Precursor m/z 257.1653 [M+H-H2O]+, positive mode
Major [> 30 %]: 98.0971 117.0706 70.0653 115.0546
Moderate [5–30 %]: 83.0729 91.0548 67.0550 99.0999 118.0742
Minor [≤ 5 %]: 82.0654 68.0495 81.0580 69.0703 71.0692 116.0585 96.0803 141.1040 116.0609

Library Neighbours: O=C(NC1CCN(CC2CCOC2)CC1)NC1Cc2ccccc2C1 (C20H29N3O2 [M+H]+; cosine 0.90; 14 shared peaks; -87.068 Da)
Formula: C16H22N2O2
Diagnostic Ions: 91.0548 = benzyl/tropylium
Smiles: CN(CC1(O)CCC1)C(=O)NC1Cc2ccccc2C1
Instrument: Bruker timsTOF Pro 2
Collision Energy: 40 eV
Ccs: 163.8
